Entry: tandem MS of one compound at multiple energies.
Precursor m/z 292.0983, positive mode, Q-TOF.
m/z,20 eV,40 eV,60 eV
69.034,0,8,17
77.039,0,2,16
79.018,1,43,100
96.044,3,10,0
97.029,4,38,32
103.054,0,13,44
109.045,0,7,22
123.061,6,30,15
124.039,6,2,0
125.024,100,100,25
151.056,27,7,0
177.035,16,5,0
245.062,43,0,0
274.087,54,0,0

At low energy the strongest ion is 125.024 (C6H5O3+), but at high energy 79.018 (C5H3O+) outgrows it.
{"adduct": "[M+H]+", "fragments": "274.087 C15H13FNO3+, 151.056 C9H8FO+, 125.024 C6H5O3+, 123.061 C8H8F+, 109.045 C7H6F+, 103.054 C8H7+, 97.029 C5H5O2+, 96.044 C5H6NO+", "formula": "C15H14FNO4", "smiles": "o1c(CNC(=O)CCc2cccc(F)c2)ccc1C(=O)O"}
